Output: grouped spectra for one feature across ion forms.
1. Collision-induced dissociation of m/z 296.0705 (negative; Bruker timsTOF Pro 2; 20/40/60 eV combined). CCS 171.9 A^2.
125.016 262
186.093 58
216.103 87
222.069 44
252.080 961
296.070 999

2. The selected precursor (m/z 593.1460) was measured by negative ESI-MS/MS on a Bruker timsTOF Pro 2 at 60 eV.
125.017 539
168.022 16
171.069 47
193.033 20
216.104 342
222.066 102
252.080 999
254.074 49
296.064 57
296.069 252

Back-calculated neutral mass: 297.0778 from 296.0705 as [M-H]-; 297.0766 from 593.1460 as [2M-H]-.
- Best-fit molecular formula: C14H16ClNO4
- Which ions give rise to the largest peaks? from the [2M-H]- precursor, 296.069 C14H15ClNO4-, 252.080 C13H15ClNO2-, 216.104 C13H14NO2-, 125.017 C7H6Cl-
- What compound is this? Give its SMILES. Cc1cc(C(=O)NC2(C(=O)O)CCOCC2)ccc1Cl
